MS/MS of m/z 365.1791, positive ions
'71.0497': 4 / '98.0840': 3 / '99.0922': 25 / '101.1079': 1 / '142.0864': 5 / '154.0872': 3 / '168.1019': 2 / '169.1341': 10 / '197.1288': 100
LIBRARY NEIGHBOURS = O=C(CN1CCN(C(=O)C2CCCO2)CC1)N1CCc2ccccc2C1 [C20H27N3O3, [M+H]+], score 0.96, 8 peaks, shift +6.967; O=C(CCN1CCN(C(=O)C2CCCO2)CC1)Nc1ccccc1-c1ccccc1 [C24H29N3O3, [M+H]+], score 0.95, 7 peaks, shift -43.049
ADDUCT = [M+H]+
FORMULA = C18H22F2N4O2
FRAGMENTS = 197.1288 C10H17N2O2+; 169.1341 C9H17N2O+; 142.0864 C7H12NO2+; 99.0922 C5H11N2+; 71.0497 C4H7O+
SMILES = O=C(C1CCCO1)N1CCN(Cc2nc3ccccc3n2C(F)F)CC1
NAME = 1-(difluoromethyl)-2-{[4-(oxolane-2-carbonyl)piperazin-1-yl]methyl}-1H-1,3-benzodiazole
INSTRUMENT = Bruker timsTOF Pro 2
COLLISION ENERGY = 40 eV
CCS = 182.3
